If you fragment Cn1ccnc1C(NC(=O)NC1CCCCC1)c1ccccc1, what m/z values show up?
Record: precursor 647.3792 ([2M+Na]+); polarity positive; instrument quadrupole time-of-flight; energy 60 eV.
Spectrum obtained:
**>30%** 171.0922 [C11H11N2+] 236.0804 [C12H11N3NaO+] 335.1847 [C18H24N4NaO+]
**5-30%** 165.0974 210.1044
CCS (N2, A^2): 261.3
